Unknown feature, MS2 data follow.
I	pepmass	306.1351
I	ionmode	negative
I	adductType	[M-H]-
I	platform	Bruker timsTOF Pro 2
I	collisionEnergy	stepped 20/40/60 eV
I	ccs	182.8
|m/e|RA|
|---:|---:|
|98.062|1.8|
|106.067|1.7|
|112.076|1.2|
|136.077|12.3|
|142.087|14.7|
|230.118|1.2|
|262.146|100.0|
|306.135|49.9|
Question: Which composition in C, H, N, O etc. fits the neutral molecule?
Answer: C16H21NO5
Question: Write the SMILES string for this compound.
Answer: C(OC)c1cc(NC(=O)C2CCOC(C)C2)cc(C(=O)O)c1
Question: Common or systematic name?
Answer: 3-(methoxymethyl)-5-(2-methyloxane-4-amido)benzoic acid
